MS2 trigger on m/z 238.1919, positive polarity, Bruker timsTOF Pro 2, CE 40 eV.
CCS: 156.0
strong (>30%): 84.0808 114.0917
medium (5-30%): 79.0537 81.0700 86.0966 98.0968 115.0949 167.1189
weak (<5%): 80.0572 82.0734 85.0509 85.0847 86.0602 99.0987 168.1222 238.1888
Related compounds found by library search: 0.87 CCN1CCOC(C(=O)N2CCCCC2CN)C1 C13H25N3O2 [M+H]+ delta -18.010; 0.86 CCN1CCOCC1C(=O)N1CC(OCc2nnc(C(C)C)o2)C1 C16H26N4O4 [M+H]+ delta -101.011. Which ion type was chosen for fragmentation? [M+H-H2O]+. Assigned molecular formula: C13H25N3O2. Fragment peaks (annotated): 114.0917 C6H12NO+; 98.0968 C6H12N+; 84.0808 C5H10N+. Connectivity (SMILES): CCN1CCOC(C(=O)NC2CCCCC2N)C1.
